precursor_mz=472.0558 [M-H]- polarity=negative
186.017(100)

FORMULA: C20H13F6N3O2S
FRAGMENTS: 186.017 C8H3F3NO-
CLASS: Benzoic acids and derivatives
NAME: Monepantel
SMILES: CC(C#N)(COc1cc(C#N)ccc1C(F)(F)F)NC(=O)c1ccc(SC(F)(F)F)cc1
INSTRUMENT: Orbitrap ID-X
COLLISION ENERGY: NCE 15%
